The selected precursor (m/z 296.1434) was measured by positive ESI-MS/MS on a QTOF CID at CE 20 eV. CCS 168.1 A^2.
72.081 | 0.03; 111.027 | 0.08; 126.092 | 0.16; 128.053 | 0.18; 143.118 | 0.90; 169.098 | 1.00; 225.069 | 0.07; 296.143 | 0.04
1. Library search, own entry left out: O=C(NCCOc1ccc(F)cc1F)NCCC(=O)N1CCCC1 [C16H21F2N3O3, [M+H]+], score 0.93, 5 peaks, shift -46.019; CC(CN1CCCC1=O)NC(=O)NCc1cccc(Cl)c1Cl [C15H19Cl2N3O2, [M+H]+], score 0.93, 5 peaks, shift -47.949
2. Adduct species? [M+H]+
3. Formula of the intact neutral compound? C14H21N3O2S
4. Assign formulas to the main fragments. 169.098 C8H13N2O2+; 143.118 C7H15N2O+; 128.053 C6H10NS+
5. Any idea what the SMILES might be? O=C(NCCC(=O)N1CCCC1)NCCc1cccs1
